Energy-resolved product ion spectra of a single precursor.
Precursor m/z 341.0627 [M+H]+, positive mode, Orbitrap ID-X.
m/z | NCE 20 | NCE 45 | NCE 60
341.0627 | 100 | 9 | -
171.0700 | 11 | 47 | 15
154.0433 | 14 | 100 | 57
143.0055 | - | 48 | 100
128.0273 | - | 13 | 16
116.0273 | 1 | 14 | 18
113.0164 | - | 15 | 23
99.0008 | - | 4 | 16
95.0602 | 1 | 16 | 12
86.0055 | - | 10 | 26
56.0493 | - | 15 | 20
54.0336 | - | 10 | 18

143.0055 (C7H5ClF+) becomes the base peak at high energy, while 341.0627 (C14H15ClFN4OS+) holds that role at low energy.
{"formula": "C14H14ClFN4OS", "smiles": "Cc1nnc(N2CC(NC(=O)Cc3c(F)cccc3Cl)C2)s1"}
